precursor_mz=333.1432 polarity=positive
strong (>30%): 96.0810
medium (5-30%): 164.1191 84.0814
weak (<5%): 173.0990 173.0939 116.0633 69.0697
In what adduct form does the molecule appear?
[M+Na]+
Formula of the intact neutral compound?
C16H18N6O
Precursor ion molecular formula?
C16H18N6NaO+
Compound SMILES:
c1ccc(-c2noc(CN3CCCC3Cn3cccn3)n2)nc1
Assigned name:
2-[5-({2-[(1H-pyrazol-1-yl)methyl]pyrrolidin-1-yl}methyl)-1,2,4-oxadiazol-3-yl]pyridine
Instrument:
Bruker timsTOF Pro 2
CE:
40 eV
CCS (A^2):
172.0
